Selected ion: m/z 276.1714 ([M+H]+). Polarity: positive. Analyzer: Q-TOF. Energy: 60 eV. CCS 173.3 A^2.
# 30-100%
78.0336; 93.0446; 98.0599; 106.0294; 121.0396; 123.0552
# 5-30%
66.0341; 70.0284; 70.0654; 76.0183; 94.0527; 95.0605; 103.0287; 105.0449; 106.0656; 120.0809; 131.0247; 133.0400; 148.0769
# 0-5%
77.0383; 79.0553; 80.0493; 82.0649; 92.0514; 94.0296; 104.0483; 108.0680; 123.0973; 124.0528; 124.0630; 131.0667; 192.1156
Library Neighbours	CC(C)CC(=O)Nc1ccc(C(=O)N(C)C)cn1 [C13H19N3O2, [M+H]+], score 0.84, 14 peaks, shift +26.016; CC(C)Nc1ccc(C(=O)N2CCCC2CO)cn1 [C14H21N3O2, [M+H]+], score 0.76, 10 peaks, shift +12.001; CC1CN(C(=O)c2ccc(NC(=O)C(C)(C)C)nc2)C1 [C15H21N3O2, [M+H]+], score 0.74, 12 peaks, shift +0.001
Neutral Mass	275.1634
Formula	C15H21N3O2
Precursor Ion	C15H22N3O2+
Rdbe	7
Smiles	c1nc(NC(=O)C(C)(C)C)ccc1C(=O)N1CCCC1
